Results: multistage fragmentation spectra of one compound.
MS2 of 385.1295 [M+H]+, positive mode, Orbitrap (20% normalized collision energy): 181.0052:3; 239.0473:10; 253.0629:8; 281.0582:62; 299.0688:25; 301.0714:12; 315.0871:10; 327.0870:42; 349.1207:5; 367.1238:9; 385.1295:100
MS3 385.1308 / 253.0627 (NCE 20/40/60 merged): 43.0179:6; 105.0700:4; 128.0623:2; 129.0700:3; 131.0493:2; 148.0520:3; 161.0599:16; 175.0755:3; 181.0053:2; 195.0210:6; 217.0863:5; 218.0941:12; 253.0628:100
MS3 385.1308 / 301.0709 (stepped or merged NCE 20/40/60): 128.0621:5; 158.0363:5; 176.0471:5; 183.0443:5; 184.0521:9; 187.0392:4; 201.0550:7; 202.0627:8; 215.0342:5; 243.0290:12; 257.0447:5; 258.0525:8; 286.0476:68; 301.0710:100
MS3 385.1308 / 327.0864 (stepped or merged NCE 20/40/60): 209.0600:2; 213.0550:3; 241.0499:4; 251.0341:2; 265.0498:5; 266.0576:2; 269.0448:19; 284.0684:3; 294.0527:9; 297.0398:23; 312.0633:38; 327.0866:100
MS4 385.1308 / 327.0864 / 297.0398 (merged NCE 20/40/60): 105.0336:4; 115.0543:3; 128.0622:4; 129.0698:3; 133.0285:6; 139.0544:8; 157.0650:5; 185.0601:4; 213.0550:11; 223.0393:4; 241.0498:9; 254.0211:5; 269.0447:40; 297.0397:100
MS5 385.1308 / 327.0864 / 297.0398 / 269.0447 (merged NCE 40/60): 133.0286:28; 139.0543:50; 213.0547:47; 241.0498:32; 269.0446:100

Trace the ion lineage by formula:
C21H21O7+, minus C5H8O gives C16H13O6+
C21H21O7+, minus C3H6O gives C18H15O6+, minus C2H6 gives C16H9O6+, minus CO gives C15H9O5+
Formula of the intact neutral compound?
C21H20O7
What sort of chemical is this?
Benzopyrans / 1-benzopyrans
Annotation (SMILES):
COc1c2c(c(O)c3c(=O)c4c(OC)cccc4oc13)C1CCCC(C)(O2)O1
